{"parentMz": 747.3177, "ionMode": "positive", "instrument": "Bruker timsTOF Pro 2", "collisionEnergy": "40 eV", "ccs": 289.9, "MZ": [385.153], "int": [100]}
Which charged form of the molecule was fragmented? [2M+Na]+. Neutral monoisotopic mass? 362.1630. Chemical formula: C22H22N2O3.
